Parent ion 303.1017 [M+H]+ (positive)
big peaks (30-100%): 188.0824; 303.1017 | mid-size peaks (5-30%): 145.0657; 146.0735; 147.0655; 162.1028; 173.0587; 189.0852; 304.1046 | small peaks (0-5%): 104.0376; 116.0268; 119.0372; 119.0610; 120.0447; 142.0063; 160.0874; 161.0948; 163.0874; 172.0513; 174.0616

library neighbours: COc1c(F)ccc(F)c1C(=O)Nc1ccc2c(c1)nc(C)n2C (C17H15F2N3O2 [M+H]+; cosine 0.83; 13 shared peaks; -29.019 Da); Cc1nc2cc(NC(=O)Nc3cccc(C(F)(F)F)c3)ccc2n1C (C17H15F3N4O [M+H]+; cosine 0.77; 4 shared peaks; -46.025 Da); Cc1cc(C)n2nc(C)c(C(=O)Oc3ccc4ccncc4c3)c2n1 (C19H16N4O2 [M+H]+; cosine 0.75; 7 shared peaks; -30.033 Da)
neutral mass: 302.0934
candidate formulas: C15H15ClN4O (+3.3 ppm), C10H12F6N4 (-7.3 ppm), C8H12ClFN10 (+8.4 ppm), C18H13F3O (+8.5 ppm); 56 CHNOPSFCl formulas within 10 ppm
formula: C15H15ClN4O
smiles: Cc1nc2cc(NC(=O)c3cc(Cl)cn3C)ccc2n1C
instrument: Bruker timsTOF Pro 2
collision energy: stepped 20/40/60 eV
ccs: 177.3
